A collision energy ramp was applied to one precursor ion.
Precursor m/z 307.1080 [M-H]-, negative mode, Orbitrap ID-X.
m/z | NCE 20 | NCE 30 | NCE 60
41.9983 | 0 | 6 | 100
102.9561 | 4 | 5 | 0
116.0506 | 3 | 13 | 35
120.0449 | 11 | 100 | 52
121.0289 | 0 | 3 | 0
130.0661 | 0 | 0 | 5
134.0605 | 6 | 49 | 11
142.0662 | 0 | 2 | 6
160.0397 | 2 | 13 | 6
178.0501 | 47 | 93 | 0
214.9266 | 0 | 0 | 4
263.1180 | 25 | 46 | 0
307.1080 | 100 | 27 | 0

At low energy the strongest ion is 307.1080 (C18H15N2O3-), but at high energy 41.9983 (CNO-) outgrows it.
Fragments: 263.1180 C17H15N2O-, 178.0501 C9H8NO3-, 160.0397 C9H6NO2-, 134.0605 C8H8NO-, 120.0449 C7H6NO-, 116.0506 C8H6N-, 41.9983 CNO-
Formula: C18H16N2O3
Smiles: O=C(NC(Cc1c[nH]c2ccccc12)C(=O)O)c1ccccc1
Name: N-benzoyltryptophan
